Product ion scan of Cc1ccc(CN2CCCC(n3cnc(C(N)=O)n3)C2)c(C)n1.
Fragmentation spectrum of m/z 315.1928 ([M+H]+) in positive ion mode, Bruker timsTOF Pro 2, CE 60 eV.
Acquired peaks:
data <- data.frame(mz = c(77.039, 79.055, 80.051, 84.082, 91.055, 92.051, 93.071, 103.055, 104.050, 105.058, 106.066, 107.073, 120.081, 122.097),
  intensity = c(42, 6, 3, 3, 8, 8, 6, 3, 2, 5, 3, 13, 100, 4))
